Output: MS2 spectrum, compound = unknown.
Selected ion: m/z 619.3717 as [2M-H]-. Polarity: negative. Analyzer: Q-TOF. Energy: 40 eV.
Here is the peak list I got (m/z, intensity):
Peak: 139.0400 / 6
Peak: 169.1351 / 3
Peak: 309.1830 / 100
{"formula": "C16H26N2O4", "smiles": "CC(C)(C)C(=O)N1CCN(C(=O)CC2(CC(=O)O)CC2)CC1"}
